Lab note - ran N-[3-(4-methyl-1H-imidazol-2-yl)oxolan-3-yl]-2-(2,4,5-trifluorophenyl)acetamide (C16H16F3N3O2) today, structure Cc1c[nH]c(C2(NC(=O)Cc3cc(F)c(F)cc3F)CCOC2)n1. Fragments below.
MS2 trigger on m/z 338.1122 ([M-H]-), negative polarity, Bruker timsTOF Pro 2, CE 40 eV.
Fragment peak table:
166.0988 100
145.0271 45
121.0766 32
168.0268 26
138.0670 20
149.0714 19
171.0062 17
125.0202 4
147.0561 3
81.0460 2
CCS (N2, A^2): 176.1
